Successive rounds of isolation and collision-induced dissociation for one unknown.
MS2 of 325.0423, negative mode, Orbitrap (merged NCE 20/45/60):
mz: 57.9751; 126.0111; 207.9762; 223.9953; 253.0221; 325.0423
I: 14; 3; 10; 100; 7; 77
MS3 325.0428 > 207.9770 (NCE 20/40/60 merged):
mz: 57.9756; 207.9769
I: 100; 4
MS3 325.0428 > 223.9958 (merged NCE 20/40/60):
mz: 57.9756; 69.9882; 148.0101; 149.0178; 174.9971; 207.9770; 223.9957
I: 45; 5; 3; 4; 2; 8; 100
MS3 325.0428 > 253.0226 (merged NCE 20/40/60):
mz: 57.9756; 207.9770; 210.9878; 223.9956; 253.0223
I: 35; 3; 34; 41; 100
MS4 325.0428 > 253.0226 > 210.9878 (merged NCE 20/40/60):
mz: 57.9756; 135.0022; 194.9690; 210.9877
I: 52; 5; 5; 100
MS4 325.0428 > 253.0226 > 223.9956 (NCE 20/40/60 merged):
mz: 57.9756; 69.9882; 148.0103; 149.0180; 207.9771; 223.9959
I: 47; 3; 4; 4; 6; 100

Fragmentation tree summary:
C12H13N4O3S2- -(C4H9N2O2)-> C8H4N2OS2-
C12H13N4O3S2- -(C4H7NO2)-> C8H6N3OS2-
C12H13N4O3S2- -(C3H4O2)-> C9H9N4OS2- -(C2H4N)-> C7H5N3OS2-
C12H13N4O3S2- -(C3H4O2)-> C9H9N4OS2- -(CH3N)-> C8H6N3OS2-
Which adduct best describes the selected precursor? [M-H]-. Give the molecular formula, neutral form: C12H14N4O3S2. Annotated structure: c12c(sc3[nH]c(=S)n(N)c(=O)c13)CN(C(=O)OCC)CC2. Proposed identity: ethyl 3-amino-4-oxo-2-thioxo-1,3,4,5,6,8-hexahydropyrido[4',3':4,5]thieno[2,3-d]pyrimidine-7(2H)-carboxylate.
